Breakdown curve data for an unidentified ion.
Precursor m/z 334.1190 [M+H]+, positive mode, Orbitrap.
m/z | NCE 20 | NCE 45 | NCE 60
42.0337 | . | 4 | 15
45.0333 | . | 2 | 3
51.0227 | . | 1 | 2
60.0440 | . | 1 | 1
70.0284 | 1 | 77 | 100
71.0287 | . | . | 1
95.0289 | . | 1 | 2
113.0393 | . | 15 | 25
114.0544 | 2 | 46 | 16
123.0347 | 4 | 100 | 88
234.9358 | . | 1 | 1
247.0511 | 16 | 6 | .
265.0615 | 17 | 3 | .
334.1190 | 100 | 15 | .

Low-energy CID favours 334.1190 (C16H17FN3O4+), whereas high-energy CID favours 70.0284 (C3H4NO+).
{"formula": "C16H16FN3O4", "smiles": "COc1cc(=O)n(-c2ccc(F)cc2)nc1C(=O)N1CCOCC1"}
